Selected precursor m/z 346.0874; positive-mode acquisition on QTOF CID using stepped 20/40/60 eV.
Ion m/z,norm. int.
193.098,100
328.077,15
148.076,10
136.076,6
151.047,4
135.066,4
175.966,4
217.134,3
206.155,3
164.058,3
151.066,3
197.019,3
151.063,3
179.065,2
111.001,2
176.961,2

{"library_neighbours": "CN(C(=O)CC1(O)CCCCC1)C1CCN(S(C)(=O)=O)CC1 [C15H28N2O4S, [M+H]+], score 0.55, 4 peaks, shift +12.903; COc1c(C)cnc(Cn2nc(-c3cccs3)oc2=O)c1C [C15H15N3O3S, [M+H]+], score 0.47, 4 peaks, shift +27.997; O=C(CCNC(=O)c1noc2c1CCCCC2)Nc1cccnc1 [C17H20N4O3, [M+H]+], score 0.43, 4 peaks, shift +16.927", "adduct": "[M+H]+", "neutral_mass": "345.0802", "candidate_formulas": "C15H20ClNO4S (-0.1 ppm), C16H16ClN5S (-4.0 ppm), C15H17ClFNO5 (+6.4 ppm), C11H15F4N3O3S (+9.0 ppm); 91 CHNOPSFCl formulas within 10 ppm", "formula": "C15H20ClNO4S", "fragments": "328.077 C15H19ClNO3S+, 151.047 C8H9NS+, 136.076 C8H10NO+", "smiles": "O=C(O)CCCC1CCCCN1S(=O)(=O)c1ccc(Cl)cc1"}
